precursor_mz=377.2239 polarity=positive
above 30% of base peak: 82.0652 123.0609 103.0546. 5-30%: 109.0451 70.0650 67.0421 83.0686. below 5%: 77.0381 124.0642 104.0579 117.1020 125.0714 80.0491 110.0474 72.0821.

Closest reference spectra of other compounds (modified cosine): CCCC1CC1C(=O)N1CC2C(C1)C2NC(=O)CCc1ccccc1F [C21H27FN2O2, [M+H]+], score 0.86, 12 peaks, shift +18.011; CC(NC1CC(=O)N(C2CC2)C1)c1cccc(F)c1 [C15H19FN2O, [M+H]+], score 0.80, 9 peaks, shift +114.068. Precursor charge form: [M+H]+. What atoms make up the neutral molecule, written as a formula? C21H29FN2O3. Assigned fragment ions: 123.0609 C8H8F+; 109.0451 C7H6F+; 103.0546 C8H7+; 82.0652 C5H8N+; 70.0650 C4H8N+. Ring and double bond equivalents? 8. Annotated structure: CC(CC(=O)N1CCC(O)(CNC(=O)CC2(C)CC2)C1)c1cccc(F)c1. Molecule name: N-({1-[3-(3-fluorophenyl)butanoyl]-3-hydroxypyrrolidin-3-yl}methyl)-2-(1-methylcyclopropyl)acetamide. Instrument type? Bruker timsTOF Pro 2. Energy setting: 60 eV. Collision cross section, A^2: 185.3.
